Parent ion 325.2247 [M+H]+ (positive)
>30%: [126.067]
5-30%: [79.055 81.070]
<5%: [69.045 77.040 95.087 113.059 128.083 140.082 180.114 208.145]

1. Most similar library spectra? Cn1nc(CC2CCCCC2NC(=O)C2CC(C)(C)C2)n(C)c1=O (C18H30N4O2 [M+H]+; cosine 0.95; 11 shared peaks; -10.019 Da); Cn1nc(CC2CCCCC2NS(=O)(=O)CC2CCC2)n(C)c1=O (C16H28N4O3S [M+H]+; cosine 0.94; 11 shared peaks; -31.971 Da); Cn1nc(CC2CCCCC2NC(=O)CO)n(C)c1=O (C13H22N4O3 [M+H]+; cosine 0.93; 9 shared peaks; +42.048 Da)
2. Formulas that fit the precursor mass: C13H29FN4O4 (+0.4 ppm), C14H33N2O4P (-1.1 ppm), C16H28N4O3 (+4.0 ppm), C16H31ClF2N2 (+9.4 ppm); 17 CHNOPSFCl formulas within 10 ppm
3. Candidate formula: C16H28N4O3
4. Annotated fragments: 208.145 C11H18N3O+; 128.083 C5H10N3O+; 126.067 C5H8N3O+; 81.070 C6H9+; 79.055 C6H7+
5. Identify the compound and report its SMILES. Cn1nc(CC2CCCCC2NC(=O)CC(C)(C)O)n(C)c1=O
6. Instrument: Bruker timsTOF Pro 2
7. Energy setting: 60 eV
